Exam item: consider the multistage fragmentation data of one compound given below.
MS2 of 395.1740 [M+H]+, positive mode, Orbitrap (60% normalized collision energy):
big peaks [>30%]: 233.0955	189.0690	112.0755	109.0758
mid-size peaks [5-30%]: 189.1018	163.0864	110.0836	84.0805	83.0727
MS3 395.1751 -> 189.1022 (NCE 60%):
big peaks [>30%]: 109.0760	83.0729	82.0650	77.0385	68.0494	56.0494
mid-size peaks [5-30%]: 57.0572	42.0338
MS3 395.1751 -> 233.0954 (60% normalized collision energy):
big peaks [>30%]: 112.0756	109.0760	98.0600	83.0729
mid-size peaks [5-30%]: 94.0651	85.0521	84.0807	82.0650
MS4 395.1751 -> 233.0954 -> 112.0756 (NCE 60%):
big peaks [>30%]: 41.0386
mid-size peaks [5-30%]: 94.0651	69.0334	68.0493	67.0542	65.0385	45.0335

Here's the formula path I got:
C18H27N4O4S+ -(C7H14N2O3S)-> C11H13N2O+
C18H27N4O4S+ -(C9H10N2O)-> C9H17N2O3S+ -(C3H7NO2S)-> C6H10NO+
Predicted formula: C18H26N4O4S. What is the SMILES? Cc1nn(CCNC(=O)C2CCN(S(C)(=O)=O)CC2)c(C)c1-c1ccco1.
